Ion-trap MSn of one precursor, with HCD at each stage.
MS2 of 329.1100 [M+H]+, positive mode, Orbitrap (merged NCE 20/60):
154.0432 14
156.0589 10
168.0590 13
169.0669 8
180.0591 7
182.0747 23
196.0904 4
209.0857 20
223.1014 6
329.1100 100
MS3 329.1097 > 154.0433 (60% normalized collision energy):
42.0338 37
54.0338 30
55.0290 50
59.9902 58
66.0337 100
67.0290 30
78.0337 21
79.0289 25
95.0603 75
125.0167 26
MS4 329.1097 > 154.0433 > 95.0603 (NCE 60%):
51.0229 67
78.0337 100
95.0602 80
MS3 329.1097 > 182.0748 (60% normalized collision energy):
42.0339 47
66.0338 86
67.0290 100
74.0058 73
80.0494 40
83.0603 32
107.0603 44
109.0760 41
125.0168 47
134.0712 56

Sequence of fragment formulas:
C13H21N4O2S2+ -(C7H13NO2S)-> C6H8N3S+ -(CHNS)-> C5H7N2+
C13H21N4O2S2+ -(C5H9NO2S)-> C8H12N3S+
{"formula": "C13H20N4O2S2", "smiles": "CSc1nc(C)cc(N2CCN(S(=O)(=O)C3CC3)CC2)n1"}
